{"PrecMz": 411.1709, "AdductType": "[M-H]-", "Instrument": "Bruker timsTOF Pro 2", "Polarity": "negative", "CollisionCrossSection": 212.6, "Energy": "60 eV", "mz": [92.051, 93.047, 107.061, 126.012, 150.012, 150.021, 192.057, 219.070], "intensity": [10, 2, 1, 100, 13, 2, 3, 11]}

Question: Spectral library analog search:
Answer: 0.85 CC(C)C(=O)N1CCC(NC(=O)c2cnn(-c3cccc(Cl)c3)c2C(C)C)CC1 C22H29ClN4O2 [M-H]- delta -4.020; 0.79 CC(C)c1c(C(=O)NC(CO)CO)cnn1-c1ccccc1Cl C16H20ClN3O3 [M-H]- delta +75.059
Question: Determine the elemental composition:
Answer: C21H25ClN6O
Question: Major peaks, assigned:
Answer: 219.070 C12H12ClN2-, 92.051 C6H6N-
Question: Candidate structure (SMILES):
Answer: C(=O)(NCc1nnc(C2CCC2)n1C)c1cnn(-c2ccc(Cl)cc2)c1C(C)C
